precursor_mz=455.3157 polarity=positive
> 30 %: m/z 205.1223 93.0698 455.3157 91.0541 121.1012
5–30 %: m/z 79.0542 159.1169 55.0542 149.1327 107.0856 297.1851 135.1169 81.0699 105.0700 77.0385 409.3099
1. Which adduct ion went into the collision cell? [M+H]+
2. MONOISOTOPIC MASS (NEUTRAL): 454.3083
3. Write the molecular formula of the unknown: C29H42O4
4. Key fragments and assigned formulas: 205.1223 C13H17O2+; 93.0698 C7H9+; 91.0541 C7H7+
5. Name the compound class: Lipids and lipid-like molecules > Steroids and steroid derivatives
6. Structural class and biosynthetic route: Terpenoids; Steroids
7. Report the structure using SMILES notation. C=C(CCC(C)C1CCC2C3=C(C(=O)CC21C)C1(C)CCC(=O)C(C)C1CC3)C(C)C(=O)O
8. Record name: Antcin A
9. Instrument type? Orbitrap ID-X, MSn scans merged into one pseudo-MS2
10. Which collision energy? NCE 20/30/40/60 merged
